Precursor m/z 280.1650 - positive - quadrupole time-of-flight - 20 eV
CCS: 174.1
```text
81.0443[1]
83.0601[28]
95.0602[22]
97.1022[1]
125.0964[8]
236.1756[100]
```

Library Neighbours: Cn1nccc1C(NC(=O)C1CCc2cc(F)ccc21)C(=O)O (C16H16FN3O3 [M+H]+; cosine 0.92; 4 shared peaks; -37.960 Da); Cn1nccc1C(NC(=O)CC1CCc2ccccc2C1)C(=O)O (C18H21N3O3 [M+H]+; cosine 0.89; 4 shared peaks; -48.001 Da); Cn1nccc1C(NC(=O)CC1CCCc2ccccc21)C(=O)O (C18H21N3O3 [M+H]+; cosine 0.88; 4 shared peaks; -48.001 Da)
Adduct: [M+H]+
Formula: C14H21N3O3
Fragments: 236.1756 C13H22N3O+, 125.0964 C8H13O+, 95.0602 C5H7N2+, 83.0601 C4H7N2+
Neutral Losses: CO2 (carbon dioxide) to 236.1756
Smiles: Cn1nccc1C(NC(=O)C1CC1C(C)(C)C)C(=O)O
